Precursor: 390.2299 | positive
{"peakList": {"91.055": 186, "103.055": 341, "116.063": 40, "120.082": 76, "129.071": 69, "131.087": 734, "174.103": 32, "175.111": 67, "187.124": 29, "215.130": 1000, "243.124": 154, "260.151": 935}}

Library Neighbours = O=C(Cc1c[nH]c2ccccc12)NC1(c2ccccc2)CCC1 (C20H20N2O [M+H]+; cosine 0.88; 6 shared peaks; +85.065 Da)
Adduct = [M+H]+
Formula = C23H27N5O
Fragments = 260.151 C13H18N5O+, 243.124 C13H15N4O+, 215.130 C12H15N4+, 131.087 C10H11+, 129.071 C10H9+, 120.082 C8H10N+, 103.055 C8H7+, 91.055 C7H7+
Smiles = Cc1cc(C)nc(-n2nc(C)c(CC(=O)NC3(c4ccccc4)CCC3)c2C)n1
Name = 2-[1-(4,6-dimethylpyrimidin-2-yl)-3,5-dimethyl-1H-pyrazol-4-yl]-N-(1-phenylcyclobutyl)acetamide
Instrument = Bruker timsTOF Pro 2
Collision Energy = 40 eV
Ccs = 203.3
